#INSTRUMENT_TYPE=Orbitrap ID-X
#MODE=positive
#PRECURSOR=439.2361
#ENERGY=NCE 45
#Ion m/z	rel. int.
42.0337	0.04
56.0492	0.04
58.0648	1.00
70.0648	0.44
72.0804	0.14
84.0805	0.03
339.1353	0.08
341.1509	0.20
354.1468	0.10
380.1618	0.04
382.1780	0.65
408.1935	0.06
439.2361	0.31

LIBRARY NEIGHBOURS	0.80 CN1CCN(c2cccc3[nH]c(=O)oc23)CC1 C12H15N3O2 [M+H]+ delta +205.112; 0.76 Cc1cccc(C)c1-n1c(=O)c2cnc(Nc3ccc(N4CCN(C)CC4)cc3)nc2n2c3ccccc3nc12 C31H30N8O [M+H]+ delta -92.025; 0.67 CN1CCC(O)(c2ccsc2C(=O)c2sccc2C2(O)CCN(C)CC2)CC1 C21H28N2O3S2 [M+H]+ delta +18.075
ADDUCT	[M+H]+
FORMULA	C25H26N8
PRECURSOR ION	C25H27N8+
CLASS	Piperazines
SMILES	c1(-c2nc(C)c3[nH]c4ncc(-c5ccc(N6CCN(C)CC6)cc5)cc4c3n2)cnn(C)c1
